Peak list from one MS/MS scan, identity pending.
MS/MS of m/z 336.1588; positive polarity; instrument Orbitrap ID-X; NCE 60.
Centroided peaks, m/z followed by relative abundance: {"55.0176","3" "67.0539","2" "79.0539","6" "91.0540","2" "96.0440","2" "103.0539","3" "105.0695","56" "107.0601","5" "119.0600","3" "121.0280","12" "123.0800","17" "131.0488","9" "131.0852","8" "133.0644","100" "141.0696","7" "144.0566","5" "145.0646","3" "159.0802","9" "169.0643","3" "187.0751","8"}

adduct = [M+H]+
neutral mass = 335.1521
precursor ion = C21H22NO3+
fragments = 133.0644 C9H9O+, 121.0280 C7H5O2+, 105.0695 C8H9+
formula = C21H21NO3
rdbe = 12
groups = amide, ketone, benzene ring, pyrrolidine
smiles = Cc1ccc(C)c(C(=O)N2CCC3(CC(=O)c4ccccc4O3)C2)c1
